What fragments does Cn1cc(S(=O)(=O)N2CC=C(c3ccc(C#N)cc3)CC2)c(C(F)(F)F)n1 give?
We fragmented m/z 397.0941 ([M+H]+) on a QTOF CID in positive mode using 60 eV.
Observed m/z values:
146.029 58 C5H8NO2S+
149.033 33 C5H4F3N2+
153.057 4
156.082 4
165.027 8
170.002 6 C5H4N3O2S+
190.993 4
212.994 100 C5H4F3N2O2S+
